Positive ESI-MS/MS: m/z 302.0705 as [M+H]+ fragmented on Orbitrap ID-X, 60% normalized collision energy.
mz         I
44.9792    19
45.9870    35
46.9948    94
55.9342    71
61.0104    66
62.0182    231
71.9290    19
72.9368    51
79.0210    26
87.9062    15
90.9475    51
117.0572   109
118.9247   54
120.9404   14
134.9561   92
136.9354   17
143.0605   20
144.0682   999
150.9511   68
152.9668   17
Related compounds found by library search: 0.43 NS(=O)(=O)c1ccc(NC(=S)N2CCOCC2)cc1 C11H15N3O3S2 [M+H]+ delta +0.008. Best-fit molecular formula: C13H11N5O2S. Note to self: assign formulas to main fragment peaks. 144.0682 C9H8N2+.
